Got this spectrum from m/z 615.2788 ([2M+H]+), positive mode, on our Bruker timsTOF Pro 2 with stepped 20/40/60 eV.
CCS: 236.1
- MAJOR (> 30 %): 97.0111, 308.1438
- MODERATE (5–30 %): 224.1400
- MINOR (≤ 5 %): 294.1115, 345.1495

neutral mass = 307.1354
formula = C15H21N3O2S
smiles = O=C1CCC(C(=O)N2CCCN(Cc3cccs3)CC2)N1
